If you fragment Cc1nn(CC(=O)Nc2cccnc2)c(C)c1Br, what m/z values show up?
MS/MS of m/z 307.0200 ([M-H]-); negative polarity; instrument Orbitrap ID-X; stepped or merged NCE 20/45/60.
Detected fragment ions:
BEGIN PEAKS
| 78.918 | 100 |
| 93.045 | 13 |
| 119.024 | 4 |
| 172.971 | 16 |
| 186.987 | 3 |
| 212.966 | 19 |
| 307.019 | 87 |
END PEAKS
